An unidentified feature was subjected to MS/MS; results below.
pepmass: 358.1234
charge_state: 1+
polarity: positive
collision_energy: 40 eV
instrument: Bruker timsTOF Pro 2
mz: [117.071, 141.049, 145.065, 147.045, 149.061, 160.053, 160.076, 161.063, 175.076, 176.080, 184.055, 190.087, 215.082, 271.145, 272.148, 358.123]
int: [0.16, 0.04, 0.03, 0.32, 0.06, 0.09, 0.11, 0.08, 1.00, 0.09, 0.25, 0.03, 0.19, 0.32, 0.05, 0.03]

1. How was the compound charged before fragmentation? [M+H]+
2. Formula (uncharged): C18H19N3O3S
3. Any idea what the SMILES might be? CCc1ccc2oc(C(=O)Nc3nnc(CC(C)C)s3)cc(=O)c2c1
